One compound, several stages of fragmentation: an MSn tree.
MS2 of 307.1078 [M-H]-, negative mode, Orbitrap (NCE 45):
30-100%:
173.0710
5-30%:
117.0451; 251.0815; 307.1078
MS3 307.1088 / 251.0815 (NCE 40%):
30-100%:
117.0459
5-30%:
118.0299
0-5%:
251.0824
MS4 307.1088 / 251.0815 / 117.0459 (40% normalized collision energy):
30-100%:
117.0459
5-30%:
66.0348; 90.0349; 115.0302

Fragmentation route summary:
C18H15N2O3-, minus C3H4O gives C15H11N2O2-
FORMULA: C18H16N2O3
SMILES: CCC(=O)Nc1ccc(-c2nc3c(C)cccc3c(=O)o2)cc1
